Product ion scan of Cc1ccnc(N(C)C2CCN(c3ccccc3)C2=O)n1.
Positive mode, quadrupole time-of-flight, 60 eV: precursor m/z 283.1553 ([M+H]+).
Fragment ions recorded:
intense (over 30%):
106.0654 [C7H8N+] / 77.0384 [C6H5+]
moderate (5 to 30%):
79.0541 [C6H7+] / 109.0762 / 150.1025 [C8H12N3+] / 146.0715 [C8H8N3+] / 147.0790 / 162.1023 [C9H12N3+] / 134.0715 [C7H8N3+] / 94.0652 [C6H8N+] / 93.0447 [C5H5N2+] / 122.0716 [C6H8N3+]
